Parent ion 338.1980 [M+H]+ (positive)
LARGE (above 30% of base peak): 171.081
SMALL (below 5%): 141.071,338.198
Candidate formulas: C19H23N5O (+1.4 ppm), C16H24FN5O2 (-2.0 ppm), C16H29F2NO2S (+6.0 ppm), C12H28N5O4P (+8.4 ppm), C16H27N5OS (-8.6 ppm); 24 CHNOPSFCl formulas within 10 ppm. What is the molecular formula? C19H23N5O. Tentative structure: COc1ccc2ccccc2c1CN1CCC(n2cc(CN)nn2)C1. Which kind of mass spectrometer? Bruker timsTOF Pro 2. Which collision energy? 20 eV. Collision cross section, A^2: 181.7.
